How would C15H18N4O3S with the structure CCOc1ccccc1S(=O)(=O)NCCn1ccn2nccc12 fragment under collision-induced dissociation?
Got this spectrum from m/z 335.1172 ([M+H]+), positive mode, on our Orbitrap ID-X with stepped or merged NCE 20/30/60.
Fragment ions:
30-100%	122.0710	149.0820	150.0899	335.1167
5-30%	81.0444	108.0554	113.0053	132.0554	141.0003
0-5%	44.9792	65.0383	69.0444	95.0601	228.0690
